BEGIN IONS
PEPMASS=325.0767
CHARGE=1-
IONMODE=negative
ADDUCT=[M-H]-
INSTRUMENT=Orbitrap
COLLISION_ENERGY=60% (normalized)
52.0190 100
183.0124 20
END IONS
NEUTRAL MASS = 326.0837
FORMULA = C16H14N4O2S
SMILES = Cn1nc(C(=O)NCc2cccnc2-c2cccs2)ccc1=O
